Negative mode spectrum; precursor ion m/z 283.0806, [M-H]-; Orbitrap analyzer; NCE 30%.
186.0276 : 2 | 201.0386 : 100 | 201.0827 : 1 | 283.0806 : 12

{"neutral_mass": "284.0885", "candidate_formulas": "C11H22Cl2N2S (-0.7 ppm), C14H17FO3S (-1.3 ppm), C15H10F2N4 (+1.8 ppm), C12H11F3N4O (-2.2 ppm), C7H14F2N6O2S (+4.1 ppm); 16 CHNOPSFCl formulas within 5 ppm", "formula": "C12H11F3N4O", "fragments": "201.0386 C7H4F3N4-", "groups": "amide, pyridine, pyrazole, trifluoromethyl", "smiles": "CC1CC1C(=O)Nc1n[nH]c2nc(C(F)(F)F)ccc12"}
